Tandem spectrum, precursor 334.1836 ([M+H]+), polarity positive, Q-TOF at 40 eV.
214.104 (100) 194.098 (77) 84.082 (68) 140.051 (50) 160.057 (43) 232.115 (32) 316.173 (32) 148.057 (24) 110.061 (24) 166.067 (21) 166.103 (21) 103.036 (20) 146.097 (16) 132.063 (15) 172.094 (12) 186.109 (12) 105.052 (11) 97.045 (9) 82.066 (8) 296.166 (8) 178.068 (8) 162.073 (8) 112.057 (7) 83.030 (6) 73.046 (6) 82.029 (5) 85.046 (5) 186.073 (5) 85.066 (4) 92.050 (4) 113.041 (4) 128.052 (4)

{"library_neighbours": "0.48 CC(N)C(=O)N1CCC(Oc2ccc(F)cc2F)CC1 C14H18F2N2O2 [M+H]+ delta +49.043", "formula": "C16H25F2NO4", "smiles": "O=C(N1CCC(OCC2CCOC2)CC1)C(F)(F)C1(O)CCC1"}
